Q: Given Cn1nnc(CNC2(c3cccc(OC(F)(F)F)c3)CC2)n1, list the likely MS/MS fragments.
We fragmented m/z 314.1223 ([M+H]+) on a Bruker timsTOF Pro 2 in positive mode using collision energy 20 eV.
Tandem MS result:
218.0793|100 "C10H11F3NO+"
314.1231|52 "C13H15F3N5O+"
230.0793|25 "C11H11F3NO+"
201.0532|24 "C10H8F3O+"
243.0868|22
242.0789|15
245.0902|15
257.0804|12
214.0483|10 "C10H7F3NO+"
187.0373|9 "C9H6F3O+"
200.1188|8
228.0636|7 "C11H9F3NO+"
286.1168|5
271.0932|4
217.0715|4
216.0638|4 "C10H9F3NO+"
